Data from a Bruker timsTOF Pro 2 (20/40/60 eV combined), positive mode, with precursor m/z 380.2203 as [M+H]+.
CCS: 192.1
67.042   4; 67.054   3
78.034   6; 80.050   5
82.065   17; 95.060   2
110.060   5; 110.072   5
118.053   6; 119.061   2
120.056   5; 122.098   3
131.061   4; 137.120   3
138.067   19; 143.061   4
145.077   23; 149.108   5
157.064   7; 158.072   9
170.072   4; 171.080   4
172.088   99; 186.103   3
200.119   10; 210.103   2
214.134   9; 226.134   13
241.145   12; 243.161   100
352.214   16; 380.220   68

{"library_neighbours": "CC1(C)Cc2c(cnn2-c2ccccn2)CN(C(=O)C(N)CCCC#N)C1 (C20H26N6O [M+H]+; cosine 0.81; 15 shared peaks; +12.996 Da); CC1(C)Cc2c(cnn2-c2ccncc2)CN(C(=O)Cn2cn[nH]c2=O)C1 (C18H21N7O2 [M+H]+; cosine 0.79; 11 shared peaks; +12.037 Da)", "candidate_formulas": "C14H30ClF4N5 (+1.2 ppm), C22H28F3NO (+1.9 ppm), C20H25N7O (+2.5 ppm), C22H34ClNS (+7.8 ppm); 41 CHNOPSFCl formulas within 10 ppm", "formula": "C20H25N7O", "groups": "amide; pyridine; pyrazole", "smiles": "CC1(C)Cc2c(cnn2-c2ccccn2)CN(C(=O)CCCc2c[nH]nn2)C1"}
